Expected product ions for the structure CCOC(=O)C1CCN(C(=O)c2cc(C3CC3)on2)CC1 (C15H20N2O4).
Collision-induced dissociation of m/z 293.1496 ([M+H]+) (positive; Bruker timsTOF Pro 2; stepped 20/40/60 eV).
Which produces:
84.082 / 94; 110.061 / 163; 128.072 / 97; 136.040 / 463; 156.103 / 106; 165.067 / 312; 184.098 / 64; 219.114 / 999; 247.108 / 538; 293.150 / 540
